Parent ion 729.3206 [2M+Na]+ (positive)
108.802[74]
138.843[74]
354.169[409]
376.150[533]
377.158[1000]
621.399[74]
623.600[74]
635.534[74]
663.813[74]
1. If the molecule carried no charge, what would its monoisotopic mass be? 353.1652
2. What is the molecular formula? C19H20FN5O
3. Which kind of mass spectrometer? Bruker timsTOF Pro 2
4. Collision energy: 60 eV
5. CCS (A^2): 263.6
